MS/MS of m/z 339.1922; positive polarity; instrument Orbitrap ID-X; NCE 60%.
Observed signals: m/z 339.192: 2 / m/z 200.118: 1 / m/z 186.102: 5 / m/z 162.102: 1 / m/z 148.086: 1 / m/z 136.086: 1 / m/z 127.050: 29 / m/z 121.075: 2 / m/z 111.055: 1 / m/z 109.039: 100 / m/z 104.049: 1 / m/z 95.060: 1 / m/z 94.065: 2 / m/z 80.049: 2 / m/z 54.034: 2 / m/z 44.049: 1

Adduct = [M+H]+
Fragments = 186.102 C11H12N3+, 109.039 C5H5N2O+
Formula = C18H22N6O
Rdbe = 11
Smiles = Cn1ccc(C(=O)N2CC3CN(c4ccc(C5CC5)nn4)CC3C2)n1
